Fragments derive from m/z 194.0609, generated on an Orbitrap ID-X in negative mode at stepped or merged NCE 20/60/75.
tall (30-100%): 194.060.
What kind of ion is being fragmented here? [M-H]-
Neutral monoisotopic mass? 195.0684
Assigned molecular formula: C13H9NO
What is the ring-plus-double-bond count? 10
Ontology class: Quinolines and derivatives
Name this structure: acridone
Which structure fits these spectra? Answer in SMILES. O=c1c2ccccc2[nH]c2ccccc12
From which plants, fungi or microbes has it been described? Thamnosma montana
